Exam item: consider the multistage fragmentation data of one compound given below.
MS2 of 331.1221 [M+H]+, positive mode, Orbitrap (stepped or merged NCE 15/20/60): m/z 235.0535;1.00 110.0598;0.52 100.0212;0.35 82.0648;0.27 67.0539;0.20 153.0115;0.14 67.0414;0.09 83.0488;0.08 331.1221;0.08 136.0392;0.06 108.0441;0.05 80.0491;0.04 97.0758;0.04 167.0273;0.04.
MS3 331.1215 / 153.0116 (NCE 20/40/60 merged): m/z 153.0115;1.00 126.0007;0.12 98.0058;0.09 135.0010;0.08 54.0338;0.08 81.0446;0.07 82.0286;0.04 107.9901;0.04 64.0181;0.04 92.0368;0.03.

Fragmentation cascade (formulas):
C16H19N4O2S+, minus C10H14N2O gives C6H5N2OS+
- Anyone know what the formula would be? C16H18N4O2S
- SMILES: Cc1cc(C)n(C(CNC(=O)Nc2cccs2)c2ccco2)n1
